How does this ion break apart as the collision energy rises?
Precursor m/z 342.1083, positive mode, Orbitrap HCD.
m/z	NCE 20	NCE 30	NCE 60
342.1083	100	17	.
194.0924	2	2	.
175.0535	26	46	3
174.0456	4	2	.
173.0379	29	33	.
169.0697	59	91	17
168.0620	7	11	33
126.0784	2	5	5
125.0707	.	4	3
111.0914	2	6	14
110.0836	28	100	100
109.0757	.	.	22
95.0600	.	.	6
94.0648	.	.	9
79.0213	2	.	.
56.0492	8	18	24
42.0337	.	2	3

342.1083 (C15H18F2N3O2S+) rules the low-energy spectrum, and 110.0836 (C6H10N2+) rules the high-energy one.
{"adduct": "[M+H]+", "fragments": "175.0535 C6H11N2O2S+, 173.0379 C6H9N2O2S+, 168.0620 C9H8F2N+, 111.0914 C6H11N2+, 110.0836 C6H10N2+, 109.0757 C6H9N2+, 56.0492 C3H6N+", "formula": "C15H17F2N3O2S", "smiles": "Cc1nn(C)c(C)c1S(=O)(=O)N1CCCc2cc(F)c(F)cc21"}
